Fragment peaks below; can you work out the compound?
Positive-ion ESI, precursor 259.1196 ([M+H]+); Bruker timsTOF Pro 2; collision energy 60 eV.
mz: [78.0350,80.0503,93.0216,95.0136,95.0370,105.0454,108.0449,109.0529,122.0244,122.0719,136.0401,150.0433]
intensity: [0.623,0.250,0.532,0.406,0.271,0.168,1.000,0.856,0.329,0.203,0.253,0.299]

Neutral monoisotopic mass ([M+H]+): 259.1196 - 1.0073 = 258.1123 Da
Filtering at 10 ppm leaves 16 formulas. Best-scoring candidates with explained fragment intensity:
C10H15FN4O3 -1.9 ppm, 100%
C13H14N4O2 +2.5 ppm, 100%
C11H19N2O3P -3.9 ppm, 100%
C12H19ClN2O2 -4.6 ppm, 80%
C8H15ClN8 +5.8 ppm, 92%
Fragment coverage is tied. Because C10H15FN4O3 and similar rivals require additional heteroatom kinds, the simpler C13H14N4O2 is chosen (+2.5 ppm; RDBE 9).
Explained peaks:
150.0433 C7H6N2O2+, loss of C6H9N2
136.0401 C7H6NO2+, loss of C6H9N3
122.0244 C6H4NO2+, loss of C7H11N3
108.0449 C6H6NO+, loss of C7H9N3O
78.0350 C5H4N+, loss of C8H11N3O2
Fragments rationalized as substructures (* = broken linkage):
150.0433 *N(*)C(=O)c1ccc(OC)nc1
136.0401 *C(=O)c1ccc(OC)nc1
122.0244 *Oc1ccc(C(*)=O)cn1
108.0449 *c1ccc(OC)nc1
These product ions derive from COc1ccc(C(=O)N2CCc3[nH]ncc3C2)cn1, molecular formula C13H14N4O2.
